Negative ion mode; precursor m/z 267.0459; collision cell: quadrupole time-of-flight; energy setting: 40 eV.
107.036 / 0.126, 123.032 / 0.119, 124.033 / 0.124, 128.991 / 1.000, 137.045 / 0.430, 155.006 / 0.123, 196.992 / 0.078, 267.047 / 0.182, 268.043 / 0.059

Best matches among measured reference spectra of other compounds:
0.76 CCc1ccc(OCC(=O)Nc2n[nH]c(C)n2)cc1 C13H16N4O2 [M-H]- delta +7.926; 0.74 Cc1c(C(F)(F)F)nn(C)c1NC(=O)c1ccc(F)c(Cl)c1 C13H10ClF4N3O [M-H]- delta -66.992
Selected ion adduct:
[M-H]-
Elemental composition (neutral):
C11H10ClFN4O
Assigned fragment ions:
137.045 C5H5N4O-, 128.991 C6H3ClF-, 107.036 C4H3N4-
Double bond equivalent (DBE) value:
8
Putative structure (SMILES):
Cc1nc(NC(=O)c2ccc(F)c(Cl)c2)n(C)n1
